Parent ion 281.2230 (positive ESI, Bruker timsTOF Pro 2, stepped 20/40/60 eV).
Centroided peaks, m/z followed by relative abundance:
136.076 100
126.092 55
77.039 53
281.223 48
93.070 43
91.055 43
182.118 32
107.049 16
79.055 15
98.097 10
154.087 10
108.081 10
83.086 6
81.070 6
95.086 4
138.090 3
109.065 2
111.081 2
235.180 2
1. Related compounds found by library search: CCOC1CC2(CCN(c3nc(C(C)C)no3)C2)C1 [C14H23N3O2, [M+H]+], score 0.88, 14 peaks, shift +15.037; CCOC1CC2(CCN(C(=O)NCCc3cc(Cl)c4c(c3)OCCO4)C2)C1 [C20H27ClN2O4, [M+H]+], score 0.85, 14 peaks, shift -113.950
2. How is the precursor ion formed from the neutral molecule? [M+H]+
3. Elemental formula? C16H28N2O2
4. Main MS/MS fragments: 136.076 C8H10NO+, 126.092 C7H12NO+, 77.039 C6H5+
5. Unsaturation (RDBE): 4
6. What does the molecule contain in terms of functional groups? urea; piperidine; pyrrolidine
7. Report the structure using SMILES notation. CCOC1CC2(CCN(C(=O)N3CCCCC3C)C2)C1
